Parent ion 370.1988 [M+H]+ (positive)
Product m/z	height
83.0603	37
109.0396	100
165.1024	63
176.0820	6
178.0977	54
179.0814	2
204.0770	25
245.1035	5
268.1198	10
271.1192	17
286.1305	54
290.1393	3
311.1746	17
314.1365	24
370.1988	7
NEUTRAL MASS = 369.1913
FORMULA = C18H23N7O2
SMILES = COc1ccc(NC(=O)c2cnn(C(C)(C)C)c2C)cc1-n1nnnc1C
INSTRUMENT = Orbitrap ID-X
COLLISION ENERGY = NCE 20%
